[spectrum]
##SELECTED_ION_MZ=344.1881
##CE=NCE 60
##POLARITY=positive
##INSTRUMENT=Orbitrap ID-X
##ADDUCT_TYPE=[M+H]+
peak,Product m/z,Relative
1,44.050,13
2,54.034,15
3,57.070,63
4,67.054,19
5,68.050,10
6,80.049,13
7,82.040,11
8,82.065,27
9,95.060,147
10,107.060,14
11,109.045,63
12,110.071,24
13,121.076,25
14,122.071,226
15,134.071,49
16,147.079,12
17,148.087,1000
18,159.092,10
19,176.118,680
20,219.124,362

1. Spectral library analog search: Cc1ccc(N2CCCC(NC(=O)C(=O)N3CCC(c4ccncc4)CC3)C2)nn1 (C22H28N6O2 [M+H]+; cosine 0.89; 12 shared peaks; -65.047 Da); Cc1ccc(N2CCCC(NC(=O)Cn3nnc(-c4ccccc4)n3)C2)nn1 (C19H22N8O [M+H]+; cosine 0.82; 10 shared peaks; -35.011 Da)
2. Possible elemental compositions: C18H22FN5O (0.0 ppm), C10H26FN7O3S (+1.9 ppm), C13H31ClN3O3P (+4.9 ppm); 19 CHNOPSFCl formulas within 5 ppm
3. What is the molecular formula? C18H22FN5O
4. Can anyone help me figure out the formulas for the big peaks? 219.124 C11H15N4O+; 176.118 C10H14N3+; 148.087 C8H10N3+
5. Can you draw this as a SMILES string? Cc1ccc(N2CCCC(NC(=O)NCc3cccc(F)c3)C2)nn1
6. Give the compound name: 1-[(3-fluorophenyl)methyl]-3-[1-(6-methylpyridazin-3-yl)piperidin-3-yl]urea
